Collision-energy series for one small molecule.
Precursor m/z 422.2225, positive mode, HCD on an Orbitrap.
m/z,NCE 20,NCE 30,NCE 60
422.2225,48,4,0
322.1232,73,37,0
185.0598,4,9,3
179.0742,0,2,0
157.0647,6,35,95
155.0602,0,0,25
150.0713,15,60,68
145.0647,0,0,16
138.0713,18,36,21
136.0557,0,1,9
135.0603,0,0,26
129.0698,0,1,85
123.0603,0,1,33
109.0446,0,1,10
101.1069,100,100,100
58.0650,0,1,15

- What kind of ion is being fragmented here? [M+H]+
- Annotated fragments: 322.1232 C20H17FNO2+; 157.0647 C11H9O+; 150.0713 C9H9FN+; 145.0647 C10H9O+; 138.0713 C8H9FN+; 135.0603 C9H8F+; 129.0698 C10H9+; 123.0603 C8H8F+
- What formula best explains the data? C25H28FN3O2
- Enter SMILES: CN1CCN(C(CNC(=O)COc2ccc3ccccc3c2)c2ccc(F)cc2)CC1
